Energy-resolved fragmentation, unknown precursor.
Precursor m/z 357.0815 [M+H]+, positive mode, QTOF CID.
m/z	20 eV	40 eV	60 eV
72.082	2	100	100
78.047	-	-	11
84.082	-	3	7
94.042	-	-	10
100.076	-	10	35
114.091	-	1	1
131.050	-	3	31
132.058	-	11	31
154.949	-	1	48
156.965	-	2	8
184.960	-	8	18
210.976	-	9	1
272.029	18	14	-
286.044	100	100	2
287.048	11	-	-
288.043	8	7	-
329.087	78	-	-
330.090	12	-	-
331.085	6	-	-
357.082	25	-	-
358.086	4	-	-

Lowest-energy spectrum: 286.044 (C12H17BrNO2+) on top. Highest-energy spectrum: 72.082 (C4H10N+) on top.
fragments: 329.087 C14H22BrN2O2+, 286.044 C12H17BrNO2+, 272.029 C11H15BrNO2+, 184.960 C7H6BrO+, 154.949 C6H4Br+, 132.058 C9H8O+, 131.050 C9H7O+, 100.076 C5H10NO+
formula: C15H21BrN2O3
smiles: C1(C)C(=O)NCCCN1CC(O)COc1cccc(Br)c1
name: 4-[3-(3-bromophenoxy)-2-hydroxypropyl]-3-methyl-1,4-diazepan-2-one
